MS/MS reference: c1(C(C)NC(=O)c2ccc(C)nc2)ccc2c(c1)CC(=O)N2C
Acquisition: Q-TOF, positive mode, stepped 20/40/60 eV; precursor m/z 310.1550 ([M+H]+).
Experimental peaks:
strong (>30%): 137.071 174.092
medium (5-30%): 310.155 94.066 92.050
weak (<5%): 146.097 117.070 120.045 78.034 131.073 110.061
Collision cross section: 190.0
